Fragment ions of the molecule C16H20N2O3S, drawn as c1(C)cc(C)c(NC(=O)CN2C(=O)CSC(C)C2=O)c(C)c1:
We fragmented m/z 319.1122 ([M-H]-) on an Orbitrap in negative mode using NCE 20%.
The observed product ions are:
285.1233;100 = C16H17N2O3-,217.0971;21 = C12H13N2O2-,319.1110;19 = C16H19N2O3S-,124.0397;10 = C6H6NO2-,277.1005;9 = C14H17N2O2S-,208.0790;6,110.0243;2 = C5H4NO2-,103.0216;2 = C4H7OS-
